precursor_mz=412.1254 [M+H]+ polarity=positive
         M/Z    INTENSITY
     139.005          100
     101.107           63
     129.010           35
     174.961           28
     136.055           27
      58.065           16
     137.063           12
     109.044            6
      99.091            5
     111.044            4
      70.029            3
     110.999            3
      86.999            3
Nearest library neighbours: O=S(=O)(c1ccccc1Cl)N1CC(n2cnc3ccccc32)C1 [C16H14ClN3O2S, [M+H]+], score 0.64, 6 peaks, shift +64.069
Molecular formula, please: C19H23ClFN3O2S
Characteristic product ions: 109.044 = fluorobenzyl
Give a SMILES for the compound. CN1CCN(C(CNS(=O)(=O)c2ccc(Cl)cc2)c2ccc(F)cc2)CC1
Instrument: Orbitrap ID-X
CE: NCE 60%
